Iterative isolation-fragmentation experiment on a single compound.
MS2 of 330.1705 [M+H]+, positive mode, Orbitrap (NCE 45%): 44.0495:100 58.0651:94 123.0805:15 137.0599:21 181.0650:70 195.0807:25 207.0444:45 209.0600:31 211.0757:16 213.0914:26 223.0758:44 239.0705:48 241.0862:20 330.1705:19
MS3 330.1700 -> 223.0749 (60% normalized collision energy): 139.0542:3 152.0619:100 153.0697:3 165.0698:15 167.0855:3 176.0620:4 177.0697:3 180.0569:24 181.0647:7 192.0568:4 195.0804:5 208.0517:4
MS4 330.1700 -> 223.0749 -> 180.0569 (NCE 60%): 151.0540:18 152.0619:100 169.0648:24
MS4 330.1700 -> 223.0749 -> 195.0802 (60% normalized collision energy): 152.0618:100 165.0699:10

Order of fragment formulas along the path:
C19H24NO4+ -(C4H13NO2)-> C15H11O2+ -(C2H3O)-> C13H8O+
C19H24NO4+ -(C4H13NO2)-> C15H11O2+ -(CO)-> C14H11O+
Formula: C19H23NO4
Class: Alkaloids and derivatives / Morphinans
Smiles: COC1=CC2C3Cc4ccc(OC)c(O)c4C2(CCN3C)CC1=O
Name: Sinomenine
Main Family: Menispermaceae
